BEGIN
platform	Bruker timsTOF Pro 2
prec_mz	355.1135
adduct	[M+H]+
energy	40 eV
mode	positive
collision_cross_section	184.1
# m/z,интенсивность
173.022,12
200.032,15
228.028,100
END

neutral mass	354.1052
formula	C14H13F3N6O2
smiles	CC(NC(=O)c1cc2ccc(OC(F)(F)F)cc2[nH]1)c1nnnn1C
name	N-[1-(1-methyl-1H-1,2,3,4-tetrazol-5-yl)ethyl]-6-(trifluoromethoxy)-1H-indole-2-carboxamide
